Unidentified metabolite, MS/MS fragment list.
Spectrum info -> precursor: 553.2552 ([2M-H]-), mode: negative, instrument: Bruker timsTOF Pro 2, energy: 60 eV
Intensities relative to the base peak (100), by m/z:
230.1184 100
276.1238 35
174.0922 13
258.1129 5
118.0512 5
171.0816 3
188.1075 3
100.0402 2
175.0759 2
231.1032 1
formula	C15H19NO4
smiles	c1cccc2c1CC(C(=O)NCC(C)(O)C(=O)O)CC2
name	2-hydroxy-2-methyl-3-[(1,2,3,4-tetrahydronaphthalen-2-yl)formamido]propanoic acid
